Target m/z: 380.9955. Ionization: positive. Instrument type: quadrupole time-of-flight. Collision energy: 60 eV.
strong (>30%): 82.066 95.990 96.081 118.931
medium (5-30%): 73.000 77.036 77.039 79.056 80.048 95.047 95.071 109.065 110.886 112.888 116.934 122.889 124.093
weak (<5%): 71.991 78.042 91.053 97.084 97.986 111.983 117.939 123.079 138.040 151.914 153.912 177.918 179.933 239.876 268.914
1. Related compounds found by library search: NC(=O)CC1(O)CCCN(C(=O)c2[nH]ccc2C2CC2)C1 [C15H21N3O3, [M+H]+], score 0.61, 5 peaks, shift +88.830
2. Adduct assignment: [M+H]+
3. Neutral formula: C12H17BrN2O3S2
4. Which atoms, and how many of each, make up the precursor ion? C12H18BrN2O3S2+
5. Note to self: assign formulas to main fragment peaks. 96.081 C6H10N+; 95.990 C4H2NS+; 82.066 C5H8N+; 80.048 C5H6N+; 79.056 C6H7+
6. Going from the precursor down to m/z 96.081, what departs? C6H8BrNO3S2
7. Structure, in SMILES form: Cc1nc(S(=O)(=O)N2CCC3(CCCOC3)C2)sc1Br
8. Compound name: 2-[(5-bromo-4-methyl-1,3-thiazol-2-yl)sulfonyl]-7-oxa-2-azaspiro[4.5]decane
